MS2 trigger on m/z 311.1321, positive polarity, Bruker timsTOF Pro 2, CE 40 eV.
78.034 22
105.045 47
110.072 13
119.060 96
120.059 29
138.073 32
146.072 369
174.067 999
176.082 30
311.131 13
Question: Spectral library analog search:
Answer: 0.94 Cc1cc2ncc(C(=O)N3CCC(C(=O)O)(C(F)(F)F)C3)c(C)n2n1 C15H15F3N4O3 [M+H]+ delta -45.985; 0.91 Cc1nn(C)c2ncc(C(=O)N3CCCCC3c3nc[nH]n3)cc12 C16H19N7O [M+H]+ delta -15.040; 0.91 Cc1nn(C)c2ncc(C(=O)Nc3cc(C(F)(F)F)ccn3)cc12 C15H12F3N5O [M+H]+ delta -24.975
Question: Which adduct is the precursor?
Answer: [M+H]+
Question: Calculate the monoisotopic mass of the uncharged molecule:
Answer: 310.1241
Question: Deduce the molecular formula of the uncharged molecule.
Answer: C14H16F2N4O2
Question: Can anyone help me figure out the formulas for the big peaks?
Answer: 176.082 C9H10N3O+, 174.067 C9H8N3O+, 146.072 C8H8N3+, 138.073 C5H10F2NO+
Question: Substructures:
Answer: amide, pyrazole, pyrimidine
Question: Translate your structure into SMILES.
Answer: Cc1cc2ncc(C(=O)N3CCOCC(F)(F)C3)c(C)n2n1
